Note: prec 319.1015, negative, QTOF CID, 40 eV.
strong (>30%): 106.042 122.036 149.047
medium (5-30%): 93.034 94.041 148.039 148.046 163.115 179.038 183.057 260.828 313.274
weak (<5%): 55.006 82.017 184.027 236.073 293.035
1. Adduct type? [M-H]-
2. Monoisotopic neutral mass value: 320.1085
3. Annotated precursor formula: C15H13F2N4O2-
4. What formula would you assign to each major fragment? 149.047 C6H5N4O-, 122.036 C5H4N3O-, 94.041 C4H4N3-, 93.034 C6H5O-
5. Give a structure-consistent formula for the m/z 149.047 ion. C6H5N4O-
6. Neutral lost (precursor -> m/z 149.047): C9H8F2O
7. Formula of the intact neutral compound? C15H14F2N4O2
8. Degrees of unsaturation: 10
9. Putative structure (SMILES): Cc1noc2ncnc(NC(C)c3ccccc3OC(F)F)c12
